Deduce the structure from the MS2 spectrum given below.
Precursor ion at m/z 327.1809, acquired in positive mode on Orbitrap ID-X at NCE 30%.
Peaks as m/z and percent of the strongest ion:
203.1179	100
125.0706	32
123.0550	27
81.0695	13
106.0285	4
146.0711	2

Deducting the [M+H]+ adduct from the precursor gives 327.1809 - 1.0073 = 326.1736 Da.
18 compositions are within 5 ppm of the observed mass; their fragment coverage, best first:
C18H22N4O2 -2.0 ppm, 100%
C11H19FN10O +2.7 ppm, 100%
C13H23ClN8 +0.6 ppm, 82%
C9H24FN8O2P -2.3 ppm, 82%
C12H28Cl2N6 -5.0 ppm, 74%
Equal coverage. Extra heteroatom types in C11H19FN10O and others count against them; C18H22N4O2 stands (-2.0 ppm, RDBE 10).
Going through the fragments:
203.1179 C12H15N2O+, loss of C6H8N2O
125.0706 C6H9N2O+, loss of C12H14N2O
123.0550 C6H7N2O+, loss of C12H16N2O
106.0285 C6H4NO+, loss of C12H19N3O
81.0695 C6H9+, loss of C12H14N4O2
Substructure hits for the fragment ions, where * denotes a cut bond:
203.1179 *C1CCC(NC(=O)c2cccnc2)CC1
125.0706 *Oc1nc(C)cc(C)n1
123.0550 *Oc1nc(C)cc(C)n1
106.0285 *C(=O)c1cccnc1
The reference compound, C1CC(NC(=O)c2cccnc2)CCC1Oc1nc(C)cc(C)n1, has the formula C18H22N4O2.
Closely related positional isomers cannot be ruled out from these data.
